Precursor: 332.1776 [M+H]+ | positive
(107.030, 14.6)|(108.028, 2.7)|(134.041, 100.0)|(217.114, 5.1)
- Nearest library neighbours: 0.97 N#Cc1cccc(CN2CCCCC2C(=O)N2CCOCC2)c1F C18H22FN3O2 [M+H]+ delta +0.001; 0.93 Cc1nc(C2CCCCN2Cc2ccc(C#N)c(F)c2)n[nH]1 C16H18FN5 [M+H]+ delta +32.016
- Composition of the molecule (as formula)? C18H22FN3O2
- What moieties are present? amide; tertiary amine; nitrile; benzene ring; piperidine; morpholine; aryl fluoride
- Translate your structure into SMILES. N#Cc1ccc(CN2CCCCC2C(=O)N2CCOCC2)cc1F
- MS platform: Bruker timsTOF Pro 2
- Collision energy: 60 eV
- Collision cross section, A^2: 183.5
